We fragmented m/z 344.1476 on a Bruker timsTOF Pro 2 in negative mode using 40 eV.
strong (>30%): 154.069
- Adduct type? [M-H]-
- What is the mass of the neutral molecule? 345.1545
- Which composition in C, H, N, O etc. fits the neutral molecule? C15H27N3O2S2
- What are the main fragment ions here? 154.069 C8H12NS-
- What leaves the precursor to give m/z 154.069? C7H14N2O2S
- Structural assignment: CC1CCCCN1S(=O)(=O)NCCc1nc(C(C)(C)C)cs1
